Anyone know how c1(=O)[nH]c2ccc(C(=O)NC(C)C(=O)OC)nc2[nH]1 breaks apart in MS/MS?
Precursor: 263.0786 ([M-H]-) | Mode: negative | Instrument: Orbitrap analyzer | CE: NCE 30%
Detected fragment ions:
41.998 4 CNO-
134.035 44 C6H4N3O-
160.051 8
187.062 9 C9H7N4O-
188.046 9 C9H6N3O2-
203.057 100 C9H7N4O2-
216.028 7 C9H4N4O3-
231.052 55 C10H7N4O3-
263.078 34 C11H11N4O4-
